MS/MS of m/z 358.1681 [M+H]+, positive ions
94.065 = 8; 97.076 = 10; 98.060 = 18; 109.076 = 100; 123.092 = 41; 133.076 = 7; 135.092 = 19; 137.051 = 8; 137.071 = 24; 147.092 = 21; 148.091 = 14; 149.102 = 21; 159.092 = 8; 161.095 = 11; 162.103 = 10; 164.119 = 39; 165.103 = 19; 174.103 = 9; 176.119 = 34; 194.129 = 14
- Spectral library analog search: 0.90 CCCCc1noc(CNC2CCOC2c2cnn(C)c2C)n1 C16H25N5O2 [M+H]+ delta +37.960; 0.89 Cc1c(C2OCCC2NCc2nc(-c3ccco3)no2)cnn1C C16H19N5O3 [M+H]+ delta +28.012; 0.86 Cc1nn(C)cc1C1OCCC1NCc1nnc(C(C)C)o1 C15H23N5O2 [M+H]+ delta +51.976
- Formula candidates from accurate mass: C18H20FN5O2 (+2.0 ppm), C16H25FN3O3P (-2.6 ppm), C21H19N5O (+5.2 ppm), C16H28N3O2PS (-8.9 ppm); 53 CHNOPSFCl formulas within 10 ppm
- Predicted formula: C18H20FN5O2
- Determine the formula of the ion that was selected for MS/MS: C18H21FN5O2+
- Compound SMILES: Cc1nn(C)cc1C1OCCC1NCc1nc(-c2ccccc2F)no1
- Which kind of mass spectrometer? Bruker timsTOF Pro 2
- CE: 40 eV
- Collision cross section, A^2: 173.5
